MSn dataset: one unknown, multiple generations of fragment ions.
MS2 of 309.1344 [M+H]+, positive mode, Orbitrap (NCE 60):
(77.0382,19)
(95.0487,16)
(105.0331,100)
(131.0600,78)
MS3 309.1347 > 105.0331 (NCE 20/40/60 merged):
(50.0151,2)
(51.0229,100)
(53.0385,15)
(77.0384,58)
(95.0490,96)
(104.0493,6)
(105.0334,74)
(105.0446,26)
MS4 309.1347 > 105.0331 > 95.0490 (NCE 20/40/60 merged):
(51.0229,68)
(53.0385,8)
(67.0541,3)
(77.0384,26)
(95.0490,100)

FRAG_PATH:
C17H17N4O2+ -(C10H12N4O)-> C7H5O+
Question: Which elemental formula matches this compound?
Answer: C17H16N4O2
Question: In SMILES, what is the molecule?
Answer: NC(=O)Cn1c(CNC(=O)c2ccccc2)nc2ccccc21
